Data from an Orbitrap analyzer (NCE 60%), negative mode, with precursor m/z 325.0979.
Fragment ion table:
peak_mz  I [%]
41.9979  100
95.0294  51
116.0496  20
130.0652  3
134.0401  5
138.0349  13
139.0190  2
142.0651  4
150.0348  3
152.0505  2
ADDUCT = [M-H]-
FORMULA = C18H15FN2O3
RDBE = 12
SMILES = O=C(NC(Cc1c[nH]c2ccccc12)C(=O)O)c1ccc(F)cc1
NAME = 2-[(4-fluorobenzoyl)amino]-3-(1H-indol-3-yl)propanoic acid
